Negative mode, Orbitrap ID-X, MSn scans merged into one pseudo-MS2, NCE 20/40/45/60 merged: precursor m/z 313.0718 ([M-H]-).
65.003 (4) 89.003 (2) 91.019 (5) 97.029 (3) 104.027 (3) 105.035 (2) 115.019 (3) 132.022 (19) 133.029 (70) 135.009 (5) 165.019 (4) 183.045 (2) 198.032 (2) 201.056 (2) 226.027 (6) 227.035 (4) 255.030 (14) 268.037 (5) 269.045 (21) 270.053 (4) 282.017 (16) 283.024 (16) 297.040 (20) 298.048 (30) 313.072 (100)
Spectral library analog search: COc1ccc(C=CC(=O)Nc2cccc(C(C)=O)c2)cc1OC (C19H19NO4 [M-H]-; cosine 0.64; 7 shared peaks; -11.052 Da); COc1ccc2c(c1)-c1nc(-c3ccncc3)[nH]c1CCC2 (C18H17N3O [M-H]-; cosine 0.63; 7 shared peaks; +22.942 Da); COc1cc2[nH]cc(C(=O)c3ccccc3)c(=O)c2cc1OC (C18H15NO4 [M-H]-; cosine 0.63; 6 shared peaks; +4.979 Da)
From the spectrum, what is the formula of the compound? C17H14O6
Assign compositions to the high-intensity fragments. 298.048 C16H10O6-, 297.040 C16H9O6-, 269.045 C15H9O5-
Compound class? Flavonoids
Candidate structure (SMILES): COc1cc(OC)c2c(=O)cc(-c3ccc(O)c(O)c3)oc2c1
Title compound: 5,7-Dimethoxyluteolin
